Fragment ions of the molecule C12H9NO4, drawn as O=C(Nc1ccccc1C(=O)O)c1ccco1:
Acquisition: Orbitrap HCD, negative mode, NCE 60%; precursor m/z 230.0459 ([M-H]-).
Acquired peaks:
mz,intensity,formula
41.003,278,
41.998,41,CNO-
49.008,303,C4H-
67.018,999,C4H3O-
158.061,27,C10H8NO-
